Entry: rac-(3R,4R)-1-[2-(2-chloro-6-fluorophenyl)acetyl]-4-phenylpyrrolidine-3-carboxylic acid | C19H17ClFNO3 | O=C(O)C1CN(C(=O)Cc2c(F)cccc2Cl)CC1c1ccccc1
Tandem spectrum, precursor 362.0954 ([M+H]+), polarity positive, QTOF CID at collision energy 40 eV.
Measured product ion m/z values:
#M/Z,Abund
143.006,100
174.092,45
145.065,43
129.070,29
146.097,15
192.103,11
117.071,8
157.066,5
156.081,5
120.081,5
131.086,4
127.054,3
Collision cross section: 179.1
